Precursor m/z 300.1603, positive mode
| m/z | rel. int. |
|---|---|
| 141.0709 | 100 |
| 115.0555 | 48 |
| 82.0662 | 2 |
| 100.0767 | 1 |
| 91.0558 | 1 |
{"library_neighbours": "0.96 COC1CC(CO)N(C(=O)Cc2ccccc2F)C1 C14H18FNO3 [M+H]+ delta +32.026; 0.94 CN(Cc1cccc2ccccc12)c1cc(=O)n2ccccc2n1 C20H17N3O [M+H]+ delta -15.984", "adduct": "[M+H]+", "neutral_mass": "299.1521", "candidate_formulas": "C9H23FN5O3P (+2.6 ppm), C18H21NO3 (+2.9 ppm), C8H22FN7O2S (-3.2 ppm), C8H19F2N7O3 (+4.3 ppm); 24 CHNOPSFCl formulas within 10 ppm", "formula": "C18H21NO3", "groups": "amide, alcohol, methoxy, benzene ring, pyrrolidine", "smiles": "COC1CC(CO)N(C(=O)Cc2cccc3ccccc23)C1", "name": "1-[(2S,4R)-2-(hydroxymethyl)-4-methoxypyrrolidin-1-yl]-2-(naphthalen-1-yl)ethan-1-one", "instrument": "Bruker timsTOF Pro 2", "collision_energy": "60 eV", "ccs": "168.9"}
